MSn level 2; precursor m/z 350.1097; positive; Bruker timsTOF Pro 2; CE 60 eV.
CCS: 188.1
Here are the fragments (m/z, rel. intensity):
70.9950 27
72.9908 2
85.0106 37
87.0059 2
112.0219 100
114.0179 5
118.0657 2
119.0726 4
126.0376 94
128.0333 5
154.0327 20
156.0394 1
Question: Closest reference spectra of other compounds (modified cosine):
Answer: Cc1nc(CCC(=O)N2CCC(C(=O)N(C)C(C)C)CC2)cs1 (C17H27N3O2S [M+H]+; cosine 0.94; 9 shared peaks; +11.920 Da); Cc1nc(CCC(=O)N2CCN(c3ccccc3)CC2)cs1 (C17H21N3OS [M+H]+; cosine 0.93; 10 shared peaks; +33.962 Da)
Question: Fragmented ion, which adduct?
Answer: [M+H]+
Question: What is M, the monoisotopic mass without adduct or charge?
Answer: 349.1016
Question: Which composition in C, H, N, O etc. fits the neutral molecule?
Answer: C17H20ClN3OS
Question: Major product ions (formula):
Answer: 154.0327 C7H8NOS+, 126.0376 C6H8NS+, 119.0726 C8H9N+, 112.0219 C5H6NS+
Question: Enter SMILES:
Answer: Cc1nc(CCC(=O)N2CCN(c3ccc(Cl)cc3)CC2)cs1
